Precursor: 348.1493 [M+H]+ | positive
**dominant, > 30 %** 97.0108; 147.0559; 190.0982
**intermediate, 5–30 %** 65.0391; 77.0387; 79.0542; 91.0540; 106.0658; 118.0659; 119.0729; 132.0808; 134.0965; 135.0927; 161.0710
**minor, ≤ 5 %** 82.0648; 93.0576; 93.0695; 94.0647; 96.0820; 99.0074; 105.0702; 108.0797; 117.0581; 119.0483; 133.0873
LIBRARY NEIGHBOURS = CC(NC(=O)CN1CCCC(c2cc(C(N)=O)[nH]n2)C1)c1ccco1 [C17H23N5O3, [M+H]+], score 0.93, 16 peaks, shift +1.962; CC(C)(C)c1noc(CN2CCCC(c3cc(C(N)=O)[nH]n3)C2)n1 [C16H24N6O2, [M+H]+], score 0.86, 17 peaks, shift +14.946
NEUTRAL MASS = 347.1416
FORMULA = C16H21N5O2S
SMILES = n1[nH]c(C(N)=O)cc1C1CCCN(CC(=O)NCc2cccs2)C1
NAME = 3-[1-({[(thiophen-2-yl)methyl]carbamoyl}methyl)piperidin-3-yl]-1H-pyrazole-5-carboxamide
INSTRUMENT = Bruker timsTOF Pro 2
COLLISION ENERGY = 60 eV
CCS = 188.3
